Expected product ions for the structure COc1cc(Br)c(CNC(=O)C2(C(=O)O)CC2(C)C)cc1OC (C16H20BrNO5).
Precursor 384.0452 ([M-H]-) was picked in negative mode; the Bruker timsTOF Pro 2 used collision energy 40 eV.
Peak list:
strong (>30%): 78.919 113.061
medium (5-30%): 148.040
weak (<5%): 230.043 384.044
